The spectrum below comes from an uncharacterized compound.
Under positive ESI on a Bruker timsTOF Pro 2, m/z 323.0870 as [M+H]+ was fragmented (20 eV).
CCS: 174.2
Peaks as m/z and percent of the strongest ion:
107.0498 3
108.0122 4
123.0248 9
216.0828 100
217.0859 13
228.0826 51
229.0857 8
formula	C15H15FN2O3S
name	2-fluoro-N-[4-(methanesulfonamidomethyl)phenyl]benzamide
smiles	CS(=O)(=O)NCc1ccc(NC(=O)c2ccccc2F)cc1
